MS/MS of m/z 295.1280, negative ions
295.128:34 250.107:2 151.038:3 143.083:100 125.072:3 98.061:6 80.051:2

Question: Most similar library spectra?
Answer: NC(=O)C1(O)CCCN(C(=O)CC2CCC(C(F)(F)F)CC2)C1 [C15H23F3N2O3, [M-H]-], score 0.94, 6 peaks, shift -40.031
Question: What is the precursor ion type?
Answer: [M-H]-
Question: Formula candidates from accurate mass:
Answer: C12H19F3N2O3 (+1.7 ppm), C20H18F2 (-8.0 ppm), C18H17FN2O (+9.4 ppm), C11H25N2O3PS (+9.9 ppm); 28 CHNOPSFCl formulas within 10 ppm
Question: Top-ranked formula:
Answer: C12H19F3N2O3
Question: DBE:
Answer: 3
Question: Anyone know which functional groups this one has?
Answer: amide, alcohol, piperidine, trifluoromethyl
Question: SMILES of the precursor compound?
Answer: CC(C)(CC(=O)N1CCCC(O)(C(N)=O)C1)C(F)(F)F
Question: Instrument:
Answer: Bruker timsTOF Pro 2
Question: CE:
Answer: stepped 20/40/60 eV
Question: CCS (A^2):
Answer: 162.7
